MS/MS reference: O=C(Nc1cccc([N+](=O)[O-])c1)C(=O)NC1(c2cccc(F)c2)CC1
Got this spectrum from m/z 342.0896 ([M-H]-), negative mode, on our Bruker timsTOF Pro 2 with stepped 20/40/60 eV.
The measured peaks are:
BEGIN PEAKS
95.0309 3 = C6H4F-
107.0383 14
137.0360 100 = C6H5N2O2-
160.0567 2 = C10H7FN-
204.0474 3 = C11H7FNO2-
271.0887 4 = C15H12FN2O2-
342.0898 70 = C17H13FN3O4-
END PEAKS
CCS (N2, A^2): 185.4
